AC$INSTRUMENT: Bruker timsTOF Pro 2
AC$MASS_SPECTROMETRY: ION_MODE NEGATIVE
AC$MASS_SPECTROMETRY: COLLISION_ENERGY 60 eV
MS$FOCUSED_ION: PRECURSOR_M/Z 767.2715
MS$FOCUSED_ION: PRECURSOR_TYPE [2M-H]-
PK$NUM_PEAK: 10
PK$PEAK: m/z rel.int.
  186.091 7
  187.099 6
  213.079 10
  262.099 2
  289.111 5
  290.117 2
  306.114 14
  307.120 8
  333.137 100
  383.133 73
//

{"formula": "C20H18F2N4O2", "groups": "amide; benzene ring", "smiles": "CCc1n[nH]c(-c2ccccc2NC(=O)c2ccc(OC3CC3(F)F)cc2)n1"}
